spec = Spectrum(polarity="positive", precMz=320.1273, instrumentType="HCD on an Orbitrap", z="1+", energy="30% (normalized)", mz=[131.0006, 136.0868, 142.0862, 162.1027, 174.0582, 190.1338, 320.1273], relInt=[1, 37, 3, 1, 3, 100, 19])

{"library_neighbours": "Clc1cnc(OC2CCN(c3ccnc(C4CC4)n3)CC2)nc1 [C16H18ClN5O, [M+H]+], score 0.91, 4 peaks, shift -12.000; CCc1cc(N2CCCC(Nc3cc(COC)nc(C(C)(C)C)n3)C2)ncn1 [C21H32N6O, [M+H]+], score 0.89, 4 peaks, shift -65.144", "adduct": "[M+H]+", "neutral_mass": "319.1200", "candidate_formulas": "C15H18ClN5O (+0.1 ppm), C10H15F2N7O3 (-1.3 ppm), C11H19FN5O3P (-2.9 ppm), C13H22FN3OS2 (+3.7 ppm); 25 CHNOPSFCl formulas within 5 ppm", "formula": "C15H18ClN5O", "precursor_ion": "C15H19ClN5O+", "smiles": "Cc1cc(N2CCC(Oc3ncc(Cl)cn3)CC2)nc(C)n1"}
